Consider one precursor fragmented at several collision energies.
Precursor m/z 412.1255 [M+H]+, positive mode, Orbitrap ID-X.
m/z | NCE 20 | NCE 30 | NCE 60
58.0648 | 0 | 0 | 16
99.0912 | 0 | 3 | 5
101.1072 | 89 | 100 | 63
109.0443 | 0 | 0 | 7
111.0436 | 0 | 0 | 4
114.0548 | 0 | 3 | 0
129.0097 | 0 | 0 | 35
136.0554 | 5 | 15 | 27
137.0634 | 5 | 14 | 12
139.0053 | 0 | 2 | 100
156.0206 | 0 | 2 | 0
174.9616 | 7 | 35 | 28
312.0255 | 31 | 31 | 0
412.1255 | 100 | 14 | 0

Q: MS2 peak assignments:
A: 312.0255 C14H12ClFNO2S+; 174.9616 C6H4ClO2S+; 136.0554 C8H7FN+; 101.1072 C5H13N2+; 58.0648 C3H8N+
Q: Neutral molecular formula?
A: C19H23ClFN3O2S
Q: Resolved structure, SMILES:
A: CN1CCN(C(CNS(=O)(=O)c2ccc(Cl)cc2)c2ccc(F)cc2)CC1
